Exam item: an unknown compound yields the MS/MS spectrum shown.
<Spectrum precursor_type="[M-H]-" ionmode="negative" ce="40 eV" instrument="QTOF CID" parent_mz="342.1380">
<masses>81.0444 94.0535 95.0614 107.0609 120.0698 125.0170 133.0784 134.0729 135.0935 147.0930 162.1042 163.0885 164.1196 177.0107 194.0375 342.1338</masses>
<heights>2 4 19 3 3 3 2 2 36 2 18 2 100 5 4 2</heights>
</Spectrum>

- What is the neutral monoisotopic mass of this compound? 343.1451
- Give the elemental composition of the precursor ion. C19H21ClN3O-
- Exercise: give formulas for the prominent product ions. 164.1196 C9H14N3-; 135.0935 C8H11N2-; 95.0614 C5H7N2-
- formula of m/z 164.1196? C9H14N3-
- Determine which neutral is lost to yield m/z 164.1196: C10H7ClO
- Anyone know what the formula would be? C19H22ClN3O
- RDBE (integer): 10
- Groups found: amide, benzene ring, piperidine, pyrazole, aryl chloride
- What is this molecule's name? 1-[2-(3-chlorophenyl)cyclopropanecarbonyl]-3-(5-methyl-1H-pyrazol-3-yl)piperidine
- Can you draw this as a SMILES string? c1(C)cc(C2CCCN(C(=O)C3CC3c3cccc(Cl)c3)C2)n[nH]1
